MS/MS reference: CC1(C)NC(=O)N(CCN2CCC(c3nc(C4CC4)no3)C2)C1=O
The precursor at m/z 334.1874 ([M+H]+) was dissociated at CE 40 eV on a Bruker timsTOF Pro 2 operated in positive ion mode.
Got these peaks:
127.0869 1.000
155.0818 0.632
124.0761 0.227
112.0763 0.218
252.1349 0.131
224.1397 0.067
184.1082 0.065
86.0604 0.028
96.0812 0.024
334.1881 0.023
84.0448 0.023
167.0818 0.020
